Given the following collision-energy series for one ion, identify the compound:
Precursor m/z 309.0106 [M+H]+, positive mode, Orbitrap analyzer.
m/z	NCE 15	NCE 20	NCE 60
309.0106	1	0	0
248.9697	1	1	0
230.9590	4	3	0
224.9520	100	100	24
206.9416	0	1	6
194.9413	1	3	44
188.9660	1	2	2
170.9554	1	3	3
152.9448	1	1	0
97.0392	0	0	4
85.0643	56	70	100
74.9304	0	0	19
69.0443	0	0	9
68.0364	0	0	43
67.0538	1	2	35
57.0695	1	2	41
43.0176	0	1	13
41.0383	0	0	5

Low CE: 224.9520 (C4H6IN2O+) most intense. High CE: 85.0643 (C5H9O+) most intense.
Q: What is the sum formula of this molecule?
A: C9H13IN2O2
Q: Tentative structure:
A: OCc1cn(C2CCCCO2)nc1I
